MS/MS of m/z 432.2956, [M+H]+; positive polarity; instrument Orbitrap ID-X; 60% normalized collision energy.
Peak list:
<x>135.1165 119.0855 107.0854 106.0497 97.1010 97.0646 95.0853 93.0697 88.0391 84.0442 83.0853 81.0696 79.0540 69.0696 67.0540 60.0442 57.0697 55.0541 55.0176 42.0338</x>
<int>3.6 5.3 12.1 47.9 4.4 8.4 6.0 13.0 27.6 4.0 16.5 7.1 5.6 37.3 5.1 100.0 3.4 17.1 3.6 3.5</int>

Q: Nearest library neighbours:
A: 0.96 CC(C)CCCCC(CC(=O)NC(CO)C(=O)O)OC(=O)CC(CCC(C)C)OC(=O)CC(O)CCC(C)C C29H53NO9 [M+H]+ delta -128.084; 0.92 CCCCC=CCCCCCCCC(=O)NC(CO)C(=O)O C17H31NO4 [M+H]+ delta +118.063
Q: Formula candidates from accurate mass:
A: C18H37F4N5O2 (0.0 ppm), C22H41NO7 (0.0 ppm), C15H39ClFN9O2 (-3.7 ppm), C19H41N7S2 (+4.3 ppm); 16 CHNOPSFCl formulas within 5 ppm
Q: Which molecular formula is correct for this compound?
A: C22H41NO7
Q: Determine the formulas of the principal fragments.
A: 106.0497 C3H8NO3+, 88.0391 C3H6NO2+, 69.0696 C5H9+, 60.0442 C2H6NO+, 55.0541 C4H7+
Q: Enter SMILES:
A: CCC(C)CCC(O)CC(=O)OC(CCCCC(C)C)CC(=O)NC(CO)C(=O)O
